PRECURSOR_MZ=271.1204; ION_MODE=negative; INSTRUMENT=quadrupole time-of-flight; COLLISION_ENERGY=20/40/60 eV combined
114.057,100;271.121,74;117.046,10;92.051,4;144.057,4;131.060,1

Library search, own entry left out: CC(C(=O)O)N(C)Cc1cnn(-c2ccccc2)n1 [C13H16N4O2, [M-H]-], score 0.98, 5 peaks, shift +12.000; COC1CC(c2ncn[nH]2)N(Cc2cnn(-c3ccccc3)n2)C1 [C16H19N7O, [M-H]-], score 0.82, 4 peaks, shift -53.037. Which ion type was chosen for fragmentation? [M-H]-. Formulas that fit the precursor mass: C14H16N4O2 (+1.3 ppm), C14H24OS2 (+3.0 ppm), C6H21ClN8S (-8.0 ppm), C10H22ClFN2O3 (-9.6 ppm), C7H21N4O5P (+10.0 ppm); 21 CHNOPSFCl formulas within 10 ppm. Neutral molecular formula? C14H16N4O2. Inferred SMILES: c1nn(-c2ccccc2)nc1CN1CCCC1C(=O)O.
